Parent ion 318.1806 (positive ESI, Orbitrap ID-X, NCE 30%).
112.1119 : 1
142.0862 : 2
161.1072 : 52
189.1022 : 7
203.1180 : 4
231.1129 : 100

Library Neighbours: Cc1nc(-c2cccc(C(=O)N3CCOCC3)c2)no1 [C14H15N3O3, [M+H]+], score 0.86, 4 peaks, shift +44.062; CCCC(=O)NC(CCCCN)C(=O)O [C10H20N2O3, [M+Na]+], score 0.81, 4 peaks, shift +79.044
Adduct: [M+H]+
Formula: C17H23N3O3
Fragments: 231.1129 C13H15N2O2+, 203.1180 C12H15N2O+, 189.1022 C11H13N2O+, 161.1072 C10H13N2+
Neutral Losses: C4H9NO (morpholine) to 231.1129
Groups: amide; lactam; aniline nitrogen; benzene ring; morpholine
Smiles: CC1(C)Nc2ccccc2N(CCC(=O)N2CCOCC2)C1=O
Name: 3,3-dimethyl-1-[3-(4-morpholinyl)-3-oxopropyl]-3,4-dihydro-2(1H)-quinoxalinone
